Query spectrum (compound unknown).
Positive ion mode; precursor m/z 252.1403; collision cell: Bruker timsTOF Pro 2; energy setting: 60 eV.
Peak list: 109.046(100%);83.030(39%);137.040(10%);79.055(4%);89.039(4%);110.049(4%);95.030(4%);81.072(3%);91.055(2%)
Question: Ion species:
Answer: [M+H]+
Question: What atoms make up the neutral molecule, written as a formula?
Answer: C14H18FNO2
Question: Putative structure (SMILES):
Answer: Cc1cc(F)ccc1C(=O)NC1(CO)CCCC1
